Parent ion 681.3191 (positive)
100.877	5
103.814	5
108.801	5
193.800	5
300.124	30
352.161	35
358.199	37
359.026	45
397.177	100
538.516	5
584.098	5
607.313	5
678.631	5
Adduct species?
[2M+Na]+
Identify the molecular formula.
C16H27NO4S
Suggested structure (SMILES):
CS(=O)(=O)C1(C(=O)NCC2CCC3(CCCCC3)O2)CCC1
Instrument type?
Bruker timsTOF Pro 2
Which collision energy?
40 eV
Collision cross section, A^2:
250.3
